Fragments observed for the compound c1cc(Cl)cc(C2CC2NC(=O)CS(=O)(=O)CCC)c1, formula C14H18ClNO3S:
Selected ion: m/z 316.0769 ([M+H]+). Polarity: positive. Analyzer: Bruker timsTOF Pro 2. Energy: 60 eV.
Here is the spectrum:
132.0810 10% C9H10N+
130.0775 10%
129.0706 10%
125.0146 12% C7H6Cl+
117.0575 11% C8H7N+
116.0625 99% C9H8+
115.0546 100% C9H7+
